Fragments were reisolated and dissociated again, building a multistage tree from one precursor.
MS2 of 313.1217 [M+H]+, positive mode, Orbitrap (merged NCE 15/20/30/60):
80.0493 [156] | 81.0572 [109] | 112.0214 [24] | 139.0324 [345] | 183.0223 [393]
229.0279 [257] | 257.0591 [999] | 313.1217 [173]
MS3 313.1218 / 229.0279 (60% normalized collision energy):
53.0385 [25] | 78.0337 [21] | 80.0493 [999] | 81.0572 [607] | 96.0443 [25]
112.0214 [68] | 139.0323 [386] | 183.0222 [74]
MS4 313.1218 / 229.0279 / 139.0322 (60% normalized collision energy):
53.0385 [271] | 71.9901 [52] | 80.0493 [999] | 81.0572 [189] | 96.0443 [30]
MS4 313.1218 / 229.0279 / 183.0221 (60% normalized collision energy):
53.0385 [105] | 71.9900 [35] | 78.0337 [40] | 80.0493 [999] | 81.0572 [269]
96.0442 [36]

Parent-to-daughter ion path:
C14H21N2O4S+, minus C6H12 gives C8H9N2O4S+, minus C2H2O4 gives C6H7N2S+
C14H21N2O4S+, minus C6H12 gives C8H9N2O4S+, minus CH2O2 gives C7H7N2O2S+
Formula	C14H20N2O4S
Smiles	CCOC(=O)c1nc2c(s1)CN(C(=O)OC(C)(C)C)CC2
